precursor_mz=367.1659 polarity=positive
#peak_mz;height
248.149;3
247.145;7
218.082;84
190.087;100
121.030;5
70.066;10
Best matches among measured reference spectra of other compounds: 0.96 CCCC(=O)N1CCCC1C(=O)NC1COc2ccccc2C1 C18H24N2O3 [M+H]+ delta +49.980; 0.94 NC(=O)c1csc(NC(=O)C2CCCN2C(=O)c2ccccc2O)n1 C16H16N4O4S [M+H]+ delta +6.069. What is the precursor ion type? [M+H]+. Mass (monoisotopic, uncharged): 366.1580. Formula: C21H22N2O4. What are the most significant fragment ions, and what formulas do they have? 247.145 C14H19N2O2+; 218.082 C12H12NO3+; 190.087 C11H12NO2+; 121.030 C7H5O2+; 70.066 C4H8N+. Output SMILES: O=C(c1ccccc1O)N1CCCC1C(=O)N1CCc2cc(OC)ccc21. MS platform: Bruker timsTOF Pro 2. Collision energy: 20 eV. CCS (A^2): 267.6.
